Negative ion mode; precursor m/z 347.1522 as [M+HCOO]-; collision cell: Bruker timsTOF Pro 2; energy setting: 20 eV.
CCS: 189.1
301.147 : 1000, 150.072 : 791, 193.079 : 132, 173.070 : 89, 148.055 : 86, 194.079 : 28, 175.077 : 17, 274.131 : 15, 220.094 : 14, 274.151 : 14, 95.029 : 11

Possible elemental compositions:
C16H19FN4O (-1.0 ppm), C11H19F5N4 (+3.3 ppm), C18H22O4 (+7.2 ppm); 24 CHNOPSFCl formulas within 10 ppm
Deduce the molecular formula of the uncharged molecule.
C16H19FN4O
So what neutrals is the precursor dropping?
CH2O2 (formic acid from the adduct) to 301.147
Putative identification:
3-[(1R,2S)-2-(3-fluorophenyl)cyclopropyl]-1-[2-(1-methyl-1H-pyrazol-5-yl)ethyl]urea
Suggested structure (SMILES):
Cn1nccc1CCNC(=O)NC1CC1c1cccc(F)c1
